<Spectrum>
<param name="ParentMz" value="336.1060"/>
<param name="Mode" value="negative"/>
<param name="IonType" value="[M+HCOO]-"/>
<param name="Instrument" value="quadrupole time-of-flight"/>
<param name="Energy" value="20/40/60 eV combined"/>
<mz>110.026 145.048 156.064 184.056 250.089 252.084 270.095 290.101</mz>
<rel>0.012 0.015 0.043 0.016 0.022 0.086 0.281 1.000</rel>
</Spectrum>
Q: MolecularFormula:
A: C13H16F3NO3
Q: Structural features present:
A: amide, alcohol, furan, trifluoromethyl
Q: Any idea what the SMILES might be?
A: c1ccc(C(=O)NCC2(O)CCCC(C(F)(F)F)C2)o1
